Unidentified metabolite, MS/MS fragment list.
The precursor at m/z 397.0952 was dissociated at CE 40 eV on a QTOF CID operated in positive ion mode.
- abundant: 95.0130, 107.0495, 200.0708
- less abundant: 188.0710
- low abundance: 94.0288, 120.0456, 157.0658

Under [M+H]+, neutral M equals 397.0952 - 1.0073 = 396.0879 Da.
216 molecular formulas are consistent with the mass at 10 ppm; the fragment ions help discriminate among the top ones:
C16H14F2N4O6 -0.5 ppm, 100%
C21H17ClN2O4 +0.6 ppm, 100%
C12H10F6N8O -0.6 ppm, 100%
C20H9FN8O -1.0 ppm, 100%
C20H17N2O5P +1.0 ppm, 100%
Fragment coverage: C21H17ClN2O4 equals C16H14F2N4O6. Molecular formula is C21H17ClN2O4 (+0.6 ppm, RDBE 14).
Reading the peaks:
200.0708 C12H10NO2+, loss of C9H8ClNO2
188.0710 C11H10NO2+, loss of C10H8ClNO2
107.0495 C7H7O+, loss of C14H11ClN2O3
95.0130 C5H3O2+, loss of C16H15ClN2O2
Substructures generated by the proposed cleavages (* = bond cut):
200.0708 *Cc1ccc(NC(=O)c2ccco2)cc1
188.0710 *c1ccc(NC(=O)c2ccco2)cc1
95.0130 *C(=O)c1ccco1
Everything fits 5-chloro-N-{[4-(furan-2-amido)phenyl]methyl}-2,3-dihydro-1-benzofuran-2-carboxamide, C21H17ClN2O4, SMILES O=C(Nc1ccc(CNC(=O)C2Cc3cc(Cl)ccc3O2)cc1)c1ccco1.
